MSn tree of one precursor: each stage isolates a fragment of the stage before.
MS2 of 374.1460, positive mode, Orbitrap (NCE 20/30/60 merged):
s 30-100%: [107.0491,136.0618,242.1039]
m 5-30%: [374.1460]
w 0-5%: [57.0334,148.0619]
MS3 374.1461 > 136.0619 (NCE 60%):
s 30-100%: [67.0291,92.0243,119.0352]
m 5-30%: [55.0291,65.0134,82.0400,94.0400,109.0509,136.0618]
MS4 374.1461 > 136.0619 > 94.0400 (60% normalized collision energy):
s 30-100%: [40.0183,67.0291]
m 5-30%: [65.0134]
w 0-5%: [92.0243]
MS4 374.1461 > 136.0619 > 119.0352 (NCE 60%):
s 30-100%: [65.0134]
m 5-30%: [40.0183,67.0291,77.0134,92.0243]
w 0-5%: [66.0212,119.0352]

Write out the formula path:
C17H20N5O5+ -(C12H14O5)-> C5H6N5+ -(CH2N2)-> C4H4N3+
C17H20N5O5+ -(C12H14O5)-> C5H6N5+ -(H3N)-> C5H3N4+
Anyone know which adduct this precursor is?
[M+H]+
Based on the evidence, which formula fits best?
C17H19N5O5
Compound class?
Nucleosides, nucleotides, and analogues > Purine nucleosides
Pathway/superclass/class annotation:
Carbohydrates; Nucleosides
Canonical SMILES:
OCC1OC(n2cnc3c(NCc4ccc(O)cc4)ncnc32)C(O)C1O
What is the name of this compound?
N6-(4-Hydroxybenzyl)-adenosine
